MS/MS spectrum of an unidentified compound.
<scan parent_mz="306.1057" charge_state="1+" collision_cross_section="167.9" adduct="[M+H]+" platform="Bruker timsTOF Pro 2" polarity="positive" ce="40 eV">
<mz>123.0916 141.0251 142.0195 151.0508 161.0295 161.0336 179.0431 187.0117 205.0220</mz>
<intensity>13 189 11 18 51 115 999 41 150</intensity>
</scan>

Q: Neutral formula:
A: C12H14F3N3O3
Q: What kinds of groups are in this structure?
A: urea; pyridine; trifluoromethyl
Q: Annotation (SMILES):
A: O=C(Nc1cc(C(F)(F)F)c[nH]c1=O)NC1CCOCC1
